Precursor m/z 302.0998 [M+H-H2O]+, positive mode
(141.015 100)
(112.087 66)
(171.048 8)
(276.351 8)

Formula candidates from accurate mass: C20H17NOS (0.0 ppm), C17H15F2NO3 (+3.4 ppm), C7H13F4N7O3 (+4.7 ppm), C12H15F6NO2 (+7.5 ppm), C15H15ClFN5 (+9.7 ppm); 55 CHNOPSFCl formulas within 10 ppm
Formula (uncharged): C17H15F2NO3
Main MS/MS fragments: 141.015 C7H3F2O+
Structure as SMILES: CC(CNC(=O)c1cc(F)cc(F)c1)(C(=O)O)c1ccccc1
MS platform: Bruker timsTOF Pro 2
Collision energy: 40 eV
CCS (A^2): 168.5
